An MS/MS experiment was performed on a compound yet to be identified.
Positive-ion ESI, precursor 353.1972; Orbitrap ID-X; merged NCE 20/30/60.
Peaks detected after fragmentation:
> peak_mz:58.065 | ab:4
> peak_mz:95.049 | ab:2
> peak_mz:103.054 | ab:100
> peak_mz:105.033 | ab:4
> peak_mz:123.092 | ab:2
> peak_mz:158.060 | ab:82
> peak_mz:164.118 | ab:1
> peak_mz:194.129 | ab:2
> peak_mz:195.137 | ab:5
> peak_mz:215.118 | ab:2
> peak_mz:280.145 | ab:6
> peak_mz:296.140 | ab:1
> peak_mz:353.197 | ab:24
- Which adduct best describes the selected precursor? [M+H]+
- Give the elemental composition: C20H24N4O2
- What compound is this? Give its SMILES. Cc1nn(Cc2ncc(-c3ccccc3)o2)c(C)c1C1COCCN1C
